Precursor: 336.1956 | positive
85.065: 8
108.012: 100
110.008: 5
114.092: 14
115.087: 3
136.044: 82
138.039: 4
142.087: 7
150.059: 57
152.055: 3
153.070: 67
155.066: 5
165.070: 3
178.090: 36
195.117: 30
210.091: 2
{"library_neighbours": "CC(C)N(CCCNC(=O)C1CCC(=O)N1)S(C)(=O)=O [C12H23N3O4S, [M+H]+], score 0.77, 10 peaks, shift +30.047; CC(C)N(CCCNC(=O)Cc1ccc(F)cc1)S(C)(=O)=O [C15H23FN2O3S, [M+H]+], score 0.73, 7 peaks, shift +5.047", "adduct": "[M+H]+", "candidate_formulas": "C14H26F5NO2 (-0.1 ppm), C14H29N3O4S (+1.3 ppm), C17H25F4NO (+3.3 ppm), C20H24F3N (+6.7 ppm), C10H25N9O2S (+9.3 ppm); 26 CHNOPSFCl formulas within 10 ppm", "formula": "C14H29N3O4S", "groups": "amide; sulfonamide", "smiles": "CC(C)N(CCCNC(=O)CNC(=O)C(C)(C)C)S(C)(=O)=O", "instrument": "Bruker timsTOF Pro 2", "collision_energy": "40 eV", "ccs": "172.9"}
